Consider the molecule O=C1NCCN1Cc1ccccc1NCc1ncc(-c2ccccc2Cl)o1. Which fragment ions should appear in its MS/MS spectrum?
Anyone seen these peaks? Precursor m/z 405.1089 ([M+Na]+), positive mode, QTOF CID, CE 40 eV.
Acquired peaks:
**Minor (≤ 5 %)** 118.067 [C8H8N+] 120.082 [C8H10N+] 204.115
**Moderate (5–30 %)** 226.096
**Major (> 30 %)** 107.022 [C3H4N2NaO+] 213.088 405.110 [C20H19ClN4NaO2+]
Ion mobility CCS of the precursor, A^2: 197.4
